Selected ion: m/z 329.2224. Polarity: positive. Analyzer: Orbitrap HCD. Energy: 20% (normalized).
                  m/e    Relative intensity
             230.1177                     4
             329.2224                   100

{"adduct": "[M+H]+", "formula": "C20H28N2O2", "precursor_ion": "C20H29N2O2+", "smiles": "O=C(Nc1ccc(C(=O)N2CCCCCC2)cc1)C1CCCCC1"}
